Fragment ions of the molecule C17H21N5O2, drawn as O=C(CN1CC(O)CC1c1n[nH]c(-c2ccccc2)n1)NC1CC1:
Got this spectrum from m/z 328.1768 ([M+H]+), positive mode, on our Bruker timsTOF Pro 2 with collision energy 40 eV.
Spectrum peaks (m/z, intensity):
- Big peaks (> 30 %): 172.088	196.088	243.125	146.072	225.115	80.050
- Mid-size peaks (5–30 %): 183.113	98.061	198.104	214.098	165.103	186.103	208.088	158.072
- Small peaks (≤ 5 %): 184.088	104.050
